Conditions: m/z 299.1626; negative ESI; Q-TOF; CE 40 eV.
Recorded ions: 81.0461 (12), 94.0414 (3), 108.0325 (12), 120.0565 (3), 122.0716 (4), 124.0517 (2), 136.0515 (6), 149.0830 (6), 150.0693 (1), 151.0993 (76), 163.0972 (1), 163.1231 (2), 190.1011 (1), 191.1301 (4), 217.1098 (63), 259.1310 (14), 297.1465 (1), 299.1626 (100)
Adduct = [M-H]-
Formula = C15H20N6O
Smiles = Cc1[nH]ncc1C(=O)N1CCC(c2nncn2C2CC2)CC1
